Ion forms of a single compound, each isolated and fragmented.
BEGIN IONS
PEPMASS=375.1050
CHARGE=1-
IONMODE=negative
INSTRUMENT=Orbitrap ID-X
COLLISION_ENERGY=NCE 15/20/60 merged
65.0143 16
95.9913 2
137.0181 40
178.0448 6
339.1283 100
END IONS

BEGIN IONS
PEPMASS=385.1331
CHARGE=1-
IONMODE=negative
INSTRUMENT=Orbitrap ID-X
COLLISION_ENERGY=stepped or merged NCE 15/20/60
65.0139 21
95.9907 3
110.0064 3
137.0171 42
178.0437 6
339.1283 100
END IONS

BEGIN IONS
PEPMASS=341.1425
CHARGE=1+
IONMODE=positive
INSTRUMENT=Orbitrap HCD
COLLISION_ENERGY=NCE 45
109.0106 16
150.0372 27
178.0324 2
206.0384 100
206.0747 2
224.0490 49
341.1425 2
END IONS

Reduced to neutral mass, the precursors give 340.1356 from 375.1050 as [M+Cl]-, 340.1349 from 385.1331 as [M+HCOO]-, 340.1352 from 341.1425 as [M+H]+.
Formula	C18H20N4OS
Fragments	from the [M+H]+ precursor, 206.0384 C9H8N3OS+
Smiles	Cc1nc(C)c(-c2cc(C(=O)NCCCc3ccccc3)n[nH]2)s1
